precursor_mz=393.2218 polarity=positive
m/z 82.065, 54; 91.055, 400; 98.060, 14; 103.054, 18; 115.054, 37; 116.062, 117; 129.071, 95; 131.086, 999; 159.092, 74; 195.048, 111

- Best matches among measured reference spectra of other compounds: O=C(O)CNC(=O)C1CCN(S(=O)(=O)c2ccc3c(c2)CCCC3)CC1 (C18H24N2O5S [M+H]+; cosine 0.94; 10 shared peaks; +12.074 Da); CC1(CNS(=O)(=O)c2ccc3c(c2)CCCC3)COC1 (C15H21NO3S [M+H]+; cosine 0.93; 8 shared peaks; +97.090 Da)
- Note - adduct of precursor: [M+H]+
- So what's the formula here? C21H32N2O3S
- Identify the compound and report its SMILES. CCC(C)(C)NC(=O)C1CCN(S(=O)(=O)c2ccc3c(c2)CCCC3)CC1
- Instrument: Bruker timsTOF Pro 2
- CE: 60 eV
- Collision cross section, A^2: 196.3
